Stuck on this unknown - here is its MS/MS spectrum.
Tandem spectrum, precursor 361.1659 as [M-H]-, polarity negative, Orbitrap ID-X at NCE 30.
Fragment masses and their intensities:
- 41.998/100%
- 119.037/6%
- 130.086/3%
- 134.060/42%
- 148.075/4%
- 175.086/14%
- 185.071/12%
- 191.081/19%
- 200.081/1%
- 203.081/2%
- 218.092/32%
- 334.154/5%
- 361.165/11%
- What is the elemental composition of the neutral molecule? C21H22N4O2
- What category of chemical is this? Indoles and derivatives / Indoles
- Enter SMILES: Cc1noc2nc(C(C)C)cc(C(=O)NCCc3c[nH]c4ccccc34)c12
